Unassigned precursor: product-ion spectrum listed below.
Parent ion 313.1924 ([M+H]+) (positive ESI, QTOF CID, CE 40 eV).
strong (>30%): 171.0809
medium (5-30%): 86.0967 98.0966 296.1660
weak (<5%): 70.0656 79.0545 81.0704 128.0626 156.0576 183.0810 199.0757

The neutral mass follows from [M+H]+ as 313.1924 - 1.0073 = 312.1851 Da.
Taking C19H24N2O2 from the 25 candidates at 10 ppm (+4.3 ppm error, RDBE 9).
Interpreting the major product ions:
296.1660 C19H22NO2+, loss of ammonia (H3N)
171.0809 C12H11O+, loss of C7H14N2O
98.0966 C6H12N+, loss of C13H13NO2
86.0967 C5H12N+, loss of C14H13NO2
Fragment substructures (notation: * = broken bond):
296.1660 *CCC(NC(=O)Cc1cccc2ccc(OC)cc12)C(*)(C)C
171.0809 *Cc1cccc2ccc(OC)cc12
98.0966 *C1CCNC1(C)C
86.0967 *CCNC(*)(C)C
Taken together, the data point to COc1ccc2cccc(CC(=O)NC3CCNC3(C)C)c2c1 (C19H24N2O2).
